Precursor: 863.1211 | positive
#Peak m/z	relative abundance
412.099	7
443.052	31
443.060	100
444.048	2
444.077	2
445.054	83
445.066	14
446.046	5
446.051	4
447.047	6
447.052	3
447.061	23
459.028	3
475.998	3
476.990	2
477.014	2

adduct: [2M+Na]+
formula: C17H22Cl2N2O4S
instrument: Bruker timsTOF Pro 2
collision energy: 60 eV
